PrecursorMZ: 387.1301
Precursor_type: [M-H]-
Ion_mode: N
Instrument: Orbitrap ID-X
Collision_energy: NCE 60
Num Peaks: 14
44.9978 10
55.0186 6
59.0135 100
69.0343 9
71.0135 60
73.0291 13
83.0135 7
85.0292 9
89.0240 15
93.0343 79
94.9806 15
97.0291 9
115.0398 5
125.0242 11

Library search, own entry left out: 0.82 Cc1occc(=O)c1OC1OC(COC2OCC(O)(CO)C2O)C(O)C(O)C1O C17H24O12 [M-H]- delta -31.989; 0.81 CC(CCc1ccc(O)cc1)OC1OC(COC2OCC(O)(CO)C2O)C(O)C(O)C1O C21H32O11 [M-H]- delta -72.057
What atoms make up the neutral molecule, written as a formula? C17H24O10
What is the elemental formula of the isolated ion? C17H23O10-
What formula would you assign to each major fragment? 125.0242 C6H5O3-, 97.0291 C5H5O2-, 93.0343 C6H5O-, 89.0240 C3H5O3-, 73.0291 C3H5O2-, 71.0135 C3H3O2-, 59.0135 C2H3O2-, 44.9978 CHO2-
Key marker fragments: 59.0135 = acetate or sugar cross-ring ion
Class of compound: Carbohydrates and carbohydrate conjugates
Structure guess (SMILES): OCC1(O)COC(OCC2OC(Oc3ccccc3)C(O)C(O)C2O)C1O
